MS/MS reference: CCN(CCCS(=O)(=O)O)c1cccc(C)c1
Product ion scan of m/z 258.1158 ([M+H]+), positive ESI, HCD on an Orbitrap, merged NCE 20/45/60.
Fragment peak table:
mzs: [106.0649, 107.0728, 108.0806, 120.0806, 121.0884, 123.0109, 135.1042, 136.1120, 148.1121, 229.0773, 230.0851, 258.1163]
intensities: [0.04, 0.08, 0.10, 1.00, 0.03, 0.08, 0.33, 0.13, 0.03, 0.03, 0.04, 0.94]
assignment: ["C7H8N+", "C7H9N+", "C7H10N+", "C8H10N+", "C8H11N+", "C3H7O3S+", "C9H13N+", "C9H14N+", "C10H14N+", "C10H15NO3S+", "C10H16NO3S+", "C12H20NO3S+"]
